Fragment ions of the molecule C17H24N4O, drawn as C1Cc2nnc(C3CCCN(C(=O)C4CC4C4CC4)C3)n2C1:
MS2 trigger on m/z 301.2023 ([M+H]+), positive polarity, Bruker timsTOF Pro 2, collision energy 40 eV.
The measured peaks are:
77.038 2
79.054 12
81.070 20
109.065 2
124.087 11
136.087 20
150.102 2
162.104 3
163.110 3
164.119 45
176.119 27
193.145 100
219.124 12
301.202 5
Ion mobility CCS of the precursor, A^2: 173.1
